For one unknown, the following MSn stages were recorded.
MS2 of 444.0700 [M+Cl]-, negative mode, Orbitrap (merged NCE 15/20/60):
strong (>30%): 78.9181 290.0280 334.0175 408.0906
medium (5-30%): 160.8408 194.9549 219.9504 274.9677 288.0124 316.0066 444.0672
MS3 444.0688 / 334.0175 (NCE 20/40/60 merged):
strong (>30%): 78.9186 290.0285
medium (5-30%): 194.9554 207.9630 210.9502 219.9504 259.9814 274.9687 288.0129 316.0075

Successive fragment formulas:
C18H24BrClN3O3-, minus C4H11ClO gives C14H13BrN3O2-
Determine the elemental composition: C18H24BrN3O3
Output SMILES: CC(C)(C)OC(=O)N1C2CCC(C2)C1C(=O)Nc1ccc(Br)cc1N
